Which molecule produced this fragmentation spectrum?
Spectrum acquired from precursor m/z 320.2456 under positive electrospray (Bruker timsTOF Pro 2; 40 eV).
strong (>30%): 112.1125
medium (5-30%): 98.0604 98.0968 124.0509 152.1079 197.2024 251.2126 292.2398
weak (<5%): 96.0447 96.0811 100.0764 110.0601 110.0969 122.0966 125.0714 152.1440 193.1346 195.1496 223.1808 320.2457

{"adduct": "[M+H]+", "formula": "C17H29N5O", "smiles": "Cn1nncc1CC(=O)N1CCCC(CN2CCCCCC2)C1"}
